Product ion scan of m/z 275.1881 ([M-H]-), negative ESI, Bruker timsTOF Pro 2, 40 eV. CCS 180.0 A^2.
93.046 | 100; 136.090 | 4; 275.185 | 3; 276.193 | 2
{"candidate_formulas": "C15H24N4O (+1.3 ppm), C15H32S2 (+3.0 ppm), C14H29ClN2O (-5.3 ppm), C8H21FN10 (+6.9 ppm); 7 CHNOPSFCl formulas within 10 ppm", "formula": "C15H24N4O", "fragments": "136.090 C7H10N3-, 93.046 C5H5N2-", "groups": "amide, secondary amine, pyrrolidine, pyrazole", "smiles": "CC1CCC(NC(=O)c2cc(C3CCNC3)n[nH]2)CC1"}
